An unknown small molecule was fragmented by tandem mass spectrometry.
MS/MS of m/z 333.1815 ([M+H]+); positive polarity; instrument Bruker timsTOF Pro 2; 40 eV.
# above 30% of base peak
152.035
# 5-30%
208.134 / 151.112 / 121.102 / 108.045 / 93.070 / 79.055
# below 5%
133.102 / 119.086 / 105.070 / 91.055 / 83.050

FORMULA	C18H24N2O4
SMILES	Cn1c(C(=O)O)ccc1C(=O)N1CC2(CCOCC2)C2CCCC21
